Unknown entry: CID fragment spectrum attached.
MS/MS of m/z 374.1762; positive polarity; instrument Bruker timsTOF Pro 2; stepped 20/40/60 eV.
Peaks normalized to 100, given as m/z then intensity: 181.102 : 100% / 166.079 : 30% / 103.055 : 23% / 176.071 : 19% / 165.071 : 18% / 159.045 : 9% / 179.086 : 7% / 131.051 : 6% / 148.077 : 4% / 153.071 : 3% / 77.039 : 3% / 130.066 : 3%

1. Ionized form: [M+H]+
2. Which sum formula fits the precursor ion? C24H24NO3+
3. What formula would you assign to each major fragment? 181.102 C14H13+, 179.086 C14H11+, 176.071 C10H10NO2+, 159.045 C10H7O2+, 148.077 C9H10NO+, 131.051 C9H7O+, 103.055 C8H7+
4. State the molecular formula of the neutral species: C24H23NO3
5. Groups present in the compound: carboxylic acid; amide; benzene ring
6. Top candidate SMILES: O=C(CCc1ccccc1C(=O)O)NC(Cc1ccccc1)c1ccccc1
7. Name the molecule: 2-{2-[(1,2-diphenylethyl)carbamoyl]ethyl}benzoic acid
